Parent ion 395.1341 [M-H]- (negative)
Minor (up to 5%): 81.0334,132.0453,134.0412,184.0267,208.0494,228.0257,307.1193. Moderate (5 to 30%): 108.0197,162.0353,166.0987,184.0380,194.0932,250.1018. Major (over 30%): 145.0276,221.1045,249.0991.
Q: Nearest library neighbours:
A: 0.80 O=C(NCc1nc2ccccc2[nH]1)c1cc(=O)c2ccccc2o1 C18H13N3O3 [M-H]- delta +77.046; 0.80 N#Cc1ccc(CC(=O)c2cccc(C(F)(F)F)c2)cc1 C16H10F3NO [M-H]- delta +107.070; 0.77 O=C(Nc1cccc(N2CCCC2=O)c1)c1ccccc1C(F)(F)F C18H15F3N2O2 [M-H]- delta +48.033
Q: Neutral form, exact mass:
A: 396.1409
Q: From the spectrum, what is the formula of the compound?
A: C18H19F3N4O3
Q: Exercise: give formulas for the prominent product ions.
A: 249.0991 C11H13N4O3-; 221.1045 C10H13N4O2-; 166.0987 C8H12N3O-; 145.0276 C7H4F3-; 108.0197 C4H2N3O-
Q: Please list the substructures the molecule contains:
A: amide; benzene ring; pyrazole; trifluoromethyl
Q: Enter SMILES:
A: O=C(CNC(=O)c1ccccc1C(F)(F)F)Nc1cnn(CC2CCCO2)c1
Q: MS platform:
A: Bruker timsTOF Pro 2
Q: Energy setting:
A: 40 eV
Q: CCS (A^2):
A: 203.5
